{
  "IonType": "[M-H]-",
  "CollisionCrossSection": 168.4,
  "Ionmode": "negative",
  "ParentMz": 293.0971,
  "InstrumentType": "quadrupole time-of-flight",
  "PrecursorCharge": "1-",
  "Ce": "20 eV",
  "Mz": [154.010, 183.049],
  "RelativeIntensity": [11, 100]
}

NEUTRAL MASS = 294.1038
FORMULA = C14H18N2O3S
PRECURSOR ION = C14H17N2O3S-
GROUPS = amide; sulfone; nitrile; benzene ring
SMILES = CCS(=O)(=O)c1cccc(CC(=O)NC(C)CC#N)c1
NAME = N-(1-cyanopropan-2-yl)-2-[3-(ethanesulfonyl)phenyl]acetamide
